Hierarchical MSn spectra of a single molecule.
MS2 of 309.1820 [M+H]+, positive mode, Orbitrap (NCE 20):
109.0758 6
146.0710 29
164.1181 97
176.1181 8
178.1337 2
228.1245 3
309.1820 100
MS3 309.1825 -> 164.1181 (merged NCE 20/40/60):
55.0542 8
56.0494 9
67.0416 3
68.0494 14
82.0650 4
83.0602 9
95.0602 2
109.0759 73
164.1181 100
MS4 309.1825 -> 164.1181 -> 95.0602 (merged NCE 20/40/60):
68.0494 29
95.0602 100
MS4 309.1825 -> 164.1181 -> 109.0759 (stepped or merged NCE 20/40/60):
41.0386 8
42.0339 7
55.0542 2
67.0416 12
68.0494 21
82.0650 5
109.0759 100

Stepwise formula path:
C17H21N6+ -(C8H7N3)-> C9H14N3+ -(C4H7N)-> C5H7N2+
C17H21N6+ -(C8H7N3)-> C9H14N3+ -(C3H5N)-> C6H9N2+
Q: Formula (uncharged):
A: C17H20N6
Q: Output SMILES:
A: Cn1cncc1C1CCN(Cc2ccnc3nccnc23)CC1
